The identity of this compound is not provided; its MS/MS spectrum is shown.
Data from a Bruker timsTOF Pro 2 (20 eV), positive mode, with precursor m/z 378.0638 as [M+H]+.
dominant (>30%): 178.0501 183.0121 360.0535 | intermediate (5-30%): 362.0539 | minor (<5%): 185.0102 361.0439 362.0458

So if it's [M+H]+, the molecule itself is 378.0638 - 1.0073 = 377.0565 Da.
Formula: C17H15NO7S, -1.1 ppm, RDBE 11 (one of 150 candidates at 10 ppm).
MS2 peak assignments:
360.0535 C17H14NO6S+, loss of water (H2O)
183.0121 C8H7O3S+, loss of C9H9NO4
178.0501 C9H8NO3+, loss of C8H8O4S
Which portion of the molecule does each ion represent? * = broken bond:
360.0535 *C(=O)c1cc2c(cc1NC(=O)c1ccccc1S(C)(=O)=O)OCCO2
183.0121 *C(=O)c1ccccc1S(C)(=O)=O
Assigned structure CS(=O)(=O)c1ccccc1C(=O)Nc1cc2c(cc1C(=O)O)OCCO2; molecular formula C17H15NO7S.
